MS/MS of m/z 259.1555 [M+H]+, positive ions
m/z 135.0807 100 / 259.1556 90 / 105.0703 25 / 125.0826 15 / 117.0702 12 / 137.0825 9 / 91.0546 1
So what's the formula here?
C14H18N4O
Which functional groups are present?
alcohol; benzene ring
What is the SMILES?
Cc1nnc(NCc2ccc(CCO)cc2)nc1C
Instrument:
Bruker timsTOF Pro 2
Energy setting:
20 eV
Collision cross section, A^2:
162.9
